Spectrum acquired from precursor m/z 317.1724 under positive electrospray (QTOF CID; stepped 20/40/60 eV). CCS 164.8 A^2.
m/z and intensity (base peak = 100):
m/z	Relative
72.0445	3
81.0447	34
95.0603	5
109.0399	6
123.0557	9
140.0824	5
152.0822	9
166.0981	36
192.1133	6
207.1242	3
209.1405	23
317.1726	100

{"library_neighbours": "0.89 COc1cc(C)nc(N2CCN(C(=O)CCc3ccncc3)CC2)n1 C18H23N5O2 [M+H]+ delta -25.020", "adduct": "[M+H]+", "neutral_mass": "316.1648", "formula": "C15H20N6O2", "fragments": "209.1405 C10H17N4O+; 192.1133 C10H14N3O+; 166.0981 C8H12N3O+; 152.0822 C7H10N3O+; 140.0824 C6H10N3O+; 123.0557 C6H7N2O+; 109.0399 C5H5N2O+; 81.0447 C4H5N2+", "name": "1-[4-(4-methoxy-6-methylpyrimidin-2-yl)piperazin-1-yl]-2-(1H-pyrazol-1-yl)ethan-1-one", "smiles": "n1c(C)cc(OC)nc1N1CCN(C(=O)Cn2cccn2)CC1"}
